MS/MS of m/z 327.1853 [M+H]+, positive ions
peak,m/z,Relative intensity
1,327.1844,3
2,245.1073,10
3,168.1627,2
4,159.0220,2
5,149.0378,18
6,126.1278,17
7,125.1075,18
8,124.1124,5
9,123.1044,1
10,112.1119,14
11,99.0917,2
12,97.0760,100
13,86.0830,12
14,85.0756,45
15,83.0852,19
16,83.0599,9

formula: C15H26N4O2S
smiles: Cc1cnn(C)c1S(=O)(=O)N1CCN(C2CCCCC2)CC1
instrument: Bruker timsTOF Pro 2
collision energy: 40 eV
ccs: 174.8
